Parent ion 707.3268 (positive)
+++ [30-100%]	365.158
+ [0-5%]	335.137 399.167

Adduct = [2M+Na]+
Formula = C18H22N4O3
Precursor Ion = C36H44N8NaO6+
Fragments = 365.158 C18H22N4NaO3+
Smiles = Cc1nc(C(=O)N2CC3CCCC3(c3nnc(C4CC4)o3)C2)c(C)o1
Instrument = Bruker timsTOF Pro 2
Collision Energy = stepped 20/40/60 eV
Ccs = 260.4
